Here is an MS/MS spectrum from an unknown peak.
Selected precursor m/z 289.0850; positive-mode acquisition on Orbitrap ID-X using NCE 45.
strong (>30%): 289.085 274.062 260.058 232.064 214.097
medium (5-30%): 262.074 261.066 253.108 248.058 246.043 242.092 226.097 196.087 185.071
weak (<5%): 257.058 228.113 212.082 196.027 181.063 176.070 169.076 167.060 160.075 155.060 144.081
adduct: [M+H]+
precursor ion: C14H14ClN4O+
formula: C14H13ClN4O
rdbe: 10
smiles: Cc1ccc2c(c1)C(=O)N(C)c1cnc(Cl)nc1N2C
